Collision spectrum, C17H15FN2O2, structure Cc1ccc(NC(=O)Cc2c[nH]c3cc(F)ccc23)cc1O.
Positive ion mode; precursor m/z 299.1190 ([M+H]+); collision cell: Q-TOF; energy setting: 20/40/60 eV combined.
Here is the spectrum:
77.039, 2 | 101.039, 6 | 107.049, 2 | 109.052, 4 | 124.076, 10 | 128.050, 6 | 135.048, 3 | 148.056, 100 | 150.072, 2 | 299.120, 6
CCS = 172.8
